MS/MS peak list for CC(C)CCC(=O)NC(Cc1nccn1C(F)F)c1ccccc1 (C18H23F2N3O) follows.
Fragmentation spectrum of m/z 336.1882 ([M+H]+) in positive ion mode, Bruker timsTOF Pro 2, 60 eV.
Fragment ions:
> 30 %: 106.066	169.077	171.092 | 5–30 %: 77.039 [C6H5+]	79.055 [C6H7+]	83.061 [C4H7N2+]	103.055 [C8H7+]	115.055	130.066 [C9H8N+]	133.058 [C5H7F2N2+]	156.069	221.089 [C12H11F2N2+] | ≤ 5 %: 69.045 [C3H5N2+]	81.070 [C6H9+]	127.055	144.081 [C10H10N+]	154.066 [C11H8N+]	155.062
